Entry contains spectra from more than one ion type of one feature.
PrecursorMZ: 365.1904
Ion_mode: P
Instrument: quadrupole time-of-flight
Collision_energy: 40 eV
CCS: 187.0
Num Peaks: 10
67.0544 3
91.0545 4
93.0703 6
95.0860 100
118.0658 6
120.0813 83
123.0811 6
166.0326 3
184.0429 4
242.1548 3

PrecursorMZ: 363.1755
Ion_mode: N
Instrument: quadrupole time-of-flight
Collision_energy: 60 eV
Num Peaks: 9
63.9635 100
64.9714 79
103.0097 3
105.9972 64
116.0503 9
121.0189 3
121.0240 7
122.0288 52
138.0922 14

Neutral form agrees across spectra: 364.1831 from 365.1904 as [M+H]+; 364.1828 from 363.1755 as [M-H]-.
- Give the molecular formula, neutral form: C19H28N2O3S
- Top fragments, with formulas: from the [M-H]- precursor, 138.0922 C8H12NO-; 122.0288 C3H8NO2S-; 105.9972 C2H4NO2S-; 64.9714 HO2S-; 63.9635 O2S-
- What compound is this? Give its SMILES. c1cccc(CNC(=O)C2CC3CCC2C3)c1CS(=O)(=O)NC(C)C
- Molecule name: N-[(2-{[(propan-2-yl)sulfamoyl]methyl}phenyl)methyl]bicyclo[2.2.1]heptane-2-carboxamide
